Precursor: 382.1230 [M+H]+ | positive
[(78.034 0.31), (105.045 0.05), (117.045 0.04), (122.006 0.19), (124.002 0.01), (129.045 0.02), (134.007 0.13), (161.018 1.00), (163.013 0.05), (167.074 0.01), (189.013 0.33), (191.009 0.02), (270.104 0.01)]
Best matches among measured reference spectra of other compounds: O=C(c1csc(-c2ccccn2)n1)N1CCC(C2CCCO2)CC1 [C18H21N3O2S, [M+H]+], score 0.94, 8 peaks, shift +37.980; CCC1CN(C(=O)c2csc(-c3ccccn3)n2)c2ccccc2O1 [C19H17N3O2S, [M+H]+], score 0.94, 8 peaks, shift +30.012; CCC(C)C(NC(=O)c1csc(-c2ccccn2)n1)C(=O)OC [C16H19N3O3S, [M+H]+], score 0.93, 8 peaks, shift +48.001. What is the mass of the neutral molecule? 381.1147. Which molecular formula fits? C20H19N3O3S. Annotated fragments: 189.013 C9H5N2OS+, 161.018 C8H5N2S+, 78.034 C5H4N+. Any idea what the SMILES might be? CCC(C(=O)OC)N(C(=O)c1csc(-c2ccccn2)n1)c1ccccc1. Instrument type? Bruker timsTOF Pro 2. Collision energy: 60 eV. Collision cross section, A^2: 191.0.
